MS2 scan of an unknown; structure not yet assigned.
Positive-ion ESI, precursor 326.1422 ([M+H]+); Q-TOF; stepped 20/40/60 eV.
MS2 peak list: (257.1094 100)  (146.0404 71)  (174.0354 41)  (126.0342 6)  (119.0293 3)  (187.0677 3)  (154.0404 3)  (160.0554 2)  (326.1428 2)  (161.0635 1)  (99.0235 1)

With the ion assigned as [M+H]+, the free molecule has mass 326.1422 - 1.0073 = 325.1349.
Accurate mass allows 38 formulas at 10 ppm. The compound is C17H16FN5O (+3.2 ppm, 12 rings plus double bonds).
Reading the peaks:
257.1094 C15H14FN2O+, loss of C2H3N3
187.0677 C11H8FN2+, loss of C6H9N3O
174.0354 C10H5FNO+, loss of C7H12N4
146.0404 C9H5FN+, loss of C8H12N4O
126.0342 C9H4N+, loss of C8H13FN4O
Result: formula C17H16FN5O, SMILES O=C(c1cnc2ccc(F)cc2c1)N1CCCC1Cn1ccnn1
